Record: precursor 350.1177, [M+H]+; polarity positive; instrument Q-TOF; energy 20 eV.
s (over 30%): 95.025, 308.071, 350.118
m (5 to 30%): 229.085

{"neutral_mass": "349.1096", "candidate_formulas": "C12H26F2NO2PS2 (-1.8 ppm), C16H19N3O4S (+2.3 ppm), C13H20F5NO2S (-8.8 ppm); 87 CHNOPSFCl formulas within 10 ppm", "formula": "C16H19N3O4S", "smiles": "c1c(S(C)(=O)=O)ccc2c1N(C(=O)c1ccnn1C(C)C)CCO2"}
